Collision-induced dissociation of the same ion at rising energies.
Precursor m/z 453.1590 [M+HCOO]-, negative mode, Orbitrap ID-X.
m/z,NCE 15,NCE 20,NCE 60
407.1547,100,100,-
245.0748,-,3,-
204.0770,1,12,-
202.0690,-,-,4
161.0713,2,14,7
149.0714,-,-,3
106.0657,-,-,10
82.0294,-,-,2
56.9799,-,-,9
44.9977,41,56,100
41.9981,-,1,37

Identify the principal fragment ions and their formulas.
407.1547 C22H23N4O2S-, 204.0770 C10H10N3O2-, 161.0713 C9H9N2O-, 41.9981 CNO-
Neutral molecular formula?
C22H24N4O2S
Please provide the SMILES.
CC(C)c1ccc(-c2nc(C(=O)NCCC(=O)NCc3cccnc3)cs2)cc1
